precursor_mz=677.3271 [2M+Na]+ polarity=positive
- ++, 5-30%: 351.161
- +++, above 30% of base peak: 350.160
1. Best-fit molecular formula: C17H21N5O2
2. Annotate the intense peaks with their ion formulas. 350.160 C17H21N5NaO2+
3. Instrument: Bruker timsTOF Pro 2
4. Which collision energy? stepped 20/40/60 eV
5. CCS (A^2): 260.4
